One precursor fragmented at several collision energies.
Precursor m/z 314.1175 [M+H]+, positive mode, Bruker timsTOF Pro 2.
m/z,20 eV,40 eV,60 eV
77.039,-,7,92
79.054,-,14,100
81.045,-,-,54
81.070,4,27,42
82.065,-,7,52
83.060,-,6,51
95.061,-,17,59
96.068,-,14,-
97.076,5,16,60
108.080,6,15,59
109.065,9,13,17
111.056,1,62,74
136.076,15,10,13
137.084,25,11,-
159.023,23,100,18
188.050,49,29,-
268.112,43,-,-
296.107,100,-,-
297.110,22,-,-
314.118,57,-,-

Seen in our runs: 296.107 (C13H18N3O3S+) tops the low-energy scan, 79.054 (C6H7+) tops the high-energy scan.
1. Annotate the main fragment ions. 296.107 C13H18N3O3S+, 268.112 C12H18N3O2S+, 188.050 C6H10N3O2S+, 137.084 C8H11NO+, 136.076 C8H10NO+, 109.065 C7H9O+, 108.080 C7H10N+, 97.076 C5H9N2+
2. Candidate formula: C13H19N3O4S
3. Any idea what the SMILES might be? Cc1cnn(C)c1S(=O)(=O)N1CCC2(CC1)CC2C(=O)O
4. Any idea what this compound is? 6-[(1,4-dimethyl-1H-pyrazol-5-yl)sulfonyl]-6-azaspiro[2.5]octane-1-carboxylic acid
